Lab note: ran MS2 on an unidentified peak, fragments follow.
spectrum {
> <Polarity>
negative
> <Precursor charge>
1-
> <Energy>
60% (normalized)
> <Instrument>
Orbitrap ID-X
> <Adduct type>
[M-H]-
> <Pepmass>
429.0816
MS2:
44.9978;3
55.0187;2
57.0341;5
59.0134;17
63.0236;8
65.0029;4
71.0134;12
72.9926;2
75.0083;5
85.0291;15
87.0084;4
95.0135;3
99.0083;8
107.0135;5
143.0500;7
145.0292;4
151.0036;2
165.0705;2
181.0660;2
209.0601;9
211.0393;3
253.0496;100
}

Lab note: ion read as [M-H]-, so M = 429.0816 + 1.0073 = 430.0889 Da.
Note: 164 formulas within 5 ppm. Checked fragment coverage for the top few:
C20H13F3N4O4 0.0 ppm, 100%
C18H10N10O4 +0.5 ppm, 100%
C21H18O10 -2.6 ppm, 100%
Fragment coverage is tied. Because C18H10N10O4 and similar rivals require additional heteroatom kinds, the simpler C21H18O10 is chosen (-2.6 ppm; RDBE 13).
Fragment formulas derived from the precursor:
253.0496 C15H9O4-, loss of an anhydro-hexuronic acid (C6H8O6)
209.0601 C14H9O2-, loss of C7H8O8
85.0291 C4H5O2-, loss of C17H12O8
71.0134 C3H3O2-, loss of C18H14O8
59.0134 C2H3O2-, loss of C19H14O8; acetate or sugar cross-ring ion
Biosynthetic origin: Shikimates and Phenylpropanoids > Flavonoids > Flavones
Matched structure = Chrysin 7-glucuronide, C21H18O10, O=C(O)C1OC(Oc2cc(O)c3c(=O)cc(-c4ccccc4)oc3c2)C(O)C(O)C1O
